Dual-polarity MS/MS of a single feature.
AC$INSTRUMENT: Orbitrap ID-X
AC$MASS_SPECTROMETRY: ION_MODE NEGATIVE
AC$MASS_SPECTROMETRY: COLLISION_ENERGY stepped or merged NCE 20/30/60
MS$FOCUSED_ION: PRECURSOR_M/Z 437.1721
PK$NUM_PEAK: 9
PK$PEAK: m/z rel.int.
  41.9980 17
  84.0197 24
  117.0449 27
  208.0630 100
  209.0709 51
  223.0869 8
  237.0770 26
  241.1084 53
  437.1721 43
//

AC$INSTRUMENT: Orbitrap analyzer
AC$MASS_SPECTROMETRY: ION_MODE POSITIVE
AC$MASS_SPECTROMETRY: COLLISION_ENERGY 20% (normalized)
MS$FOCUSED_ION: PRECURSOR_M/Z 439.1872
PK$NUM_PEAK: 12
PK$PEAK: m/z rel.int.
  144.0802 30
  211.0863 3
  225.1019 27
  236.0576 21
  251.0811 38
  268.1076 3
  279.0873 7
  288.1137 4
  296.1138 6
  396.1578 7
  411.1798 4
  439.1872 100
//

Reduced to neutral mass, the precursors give 438.1794 from 437.1721 as [M-H]-; 438.1799 from 439.1872 as [M+H]+.
{"formula": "C25H22N6O2", "fragments": "from the [M+H]+ precursor, 296.1138 C15H14N5O2+, 279.0873 C15H11N4O2+, 144.0802 C10H10N+", "smiles": "COc1ccccc1-n1nnc(C(=O)NCCc2c[nH]c3ccccc23)c1-c1ccccn1"}
